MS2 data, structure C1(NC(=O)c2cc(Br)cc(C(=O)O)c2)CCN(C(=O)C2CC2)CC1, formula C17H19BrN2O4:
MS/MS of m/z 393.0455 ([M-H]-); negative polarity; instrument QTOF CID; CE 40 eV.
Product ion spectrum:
78.919 1000 = Br- | 146.071 181 | 172.054 701 | 175.924 31
Collision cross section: 197.6
